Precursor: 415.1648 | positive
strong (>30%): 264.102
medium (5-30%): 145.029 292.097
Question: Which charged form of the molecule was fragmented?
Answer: [M+H]+
Question: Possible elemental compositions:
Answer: C25H22N2O4 (-1.0 ppm), C14H24F2N4O8 (+3.1 ppm), C12H27ClF4N6OS (-4.0 ppm); 82 CHNOPSFCl formulas within 5 ppm
Question: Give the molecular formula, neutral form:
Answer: C25H22N2O4
Question: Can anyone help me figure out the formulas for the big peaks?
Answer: 292.097 C18H14NO3+; 264.102 C17H14NO2+; 145.029 C9H5O2+
Question: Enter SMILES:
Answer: COc1cccc(NC(=O)C(Cc2ccccc2)NC(=O)c2cc3ccccc3o2)c1
Question: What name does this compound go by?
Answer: EiM08-08779
Question: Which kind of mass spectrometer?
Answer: Orbitrap ID-X
Question: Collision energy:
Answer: NCE 20%
